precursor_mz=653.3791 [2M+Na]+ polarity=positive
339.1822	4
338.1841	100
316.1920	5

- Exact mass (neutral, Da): 315.1947
- So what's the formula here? C18H25N3O2
- Exercise: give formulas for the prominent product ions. 338.1841 C18H25N3NaO2+
- Which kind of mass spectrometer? Bruker timsTOF Pro 2
- Which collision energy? 40 eV
- CCS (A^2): 254.4
